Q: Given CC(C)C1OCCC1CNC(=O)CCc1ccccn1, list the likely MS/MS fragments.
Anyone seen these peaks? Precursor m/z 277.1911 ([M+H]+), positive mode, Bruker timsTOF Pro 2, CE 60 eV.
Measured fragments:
m/e|I|annotation
106.065|100|C7H8N+
78.034|33|C5H4N+
134.061|11|C8H8NO+
77.039|4|C6H5+
79.054|3|C6H7+
